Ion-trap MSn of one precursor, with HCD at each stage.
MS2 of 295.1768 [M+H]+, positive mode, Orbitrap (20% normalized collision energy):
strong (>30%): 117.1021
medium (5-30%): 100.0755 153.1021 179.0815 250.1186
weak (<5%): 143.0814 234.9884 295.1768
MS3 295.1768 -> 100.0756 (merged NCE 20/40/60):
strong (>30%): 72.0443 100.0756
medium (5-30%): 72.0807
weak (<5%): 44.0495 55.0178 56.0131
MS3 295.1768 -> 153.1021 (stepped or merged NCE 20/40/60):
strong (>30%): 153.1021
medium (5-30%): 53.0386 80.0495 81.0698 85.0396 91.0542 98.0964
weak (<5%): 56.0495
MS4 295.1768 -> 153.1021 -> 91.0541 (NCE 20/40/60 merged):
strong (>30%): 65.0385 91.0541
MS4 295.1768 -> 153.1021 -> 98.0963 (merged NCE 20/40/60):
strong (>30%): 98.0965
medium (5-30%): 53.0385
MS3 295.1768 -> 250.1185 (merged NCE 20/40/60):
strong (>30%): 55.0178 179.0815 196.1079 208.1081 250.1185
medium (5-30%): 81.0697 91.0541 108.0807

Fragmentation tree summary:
C14H23N4O3+ -(C9H13N3O2)-> C5H10NO+
C14H23N4O3+ -(C6H10N2O2)-> C8H13N2O+ -(C2HNO)-> C6H12N+
C14H23N4O3+ -(C2H7N)-> C12H16N3O3+
1. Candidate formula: C14H22N4O3
2. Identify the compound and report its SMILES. CN(C)C(=O)CCNC(=O)Nc1noc2c1CCCCC2
